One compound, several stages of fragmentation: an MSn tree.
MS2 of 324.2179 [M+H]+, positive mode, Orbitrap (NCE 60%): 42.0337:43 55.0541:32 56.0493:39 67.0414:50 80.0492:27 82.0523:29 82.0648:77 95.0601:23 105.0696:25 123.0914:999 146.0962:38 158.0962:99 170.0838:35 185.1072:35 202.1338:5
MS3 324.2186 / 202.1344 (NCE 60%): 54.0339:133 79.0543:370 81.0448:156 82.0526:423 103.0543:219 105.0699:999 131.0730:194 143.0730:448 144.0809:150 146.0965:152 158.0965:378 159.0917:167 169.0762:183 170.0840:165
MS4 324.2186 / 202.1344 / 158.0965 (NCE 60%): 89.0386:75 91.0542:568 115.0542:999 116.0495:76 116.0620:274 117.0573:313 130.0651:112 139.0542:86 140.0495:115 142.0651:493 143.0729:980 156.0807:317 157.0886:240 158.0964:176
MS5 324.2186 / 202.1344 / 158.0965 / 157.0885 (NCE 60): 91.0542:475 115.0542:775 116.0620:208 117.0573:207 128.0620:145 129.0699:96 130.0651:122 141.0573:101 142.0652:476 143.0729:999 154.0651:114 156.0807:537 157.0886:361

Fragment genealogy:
C19H26N5+, minus C7H10N2 gives C12H16N3+, minus CH4N2 gives C11H12N+, minus H gives C11H11N+
Give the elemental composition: C19H25N5
What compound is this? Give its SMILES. c1(C)ccc(C)cc1-n1ncc(NC(C)c2cc(C)n(C)n2)c1C
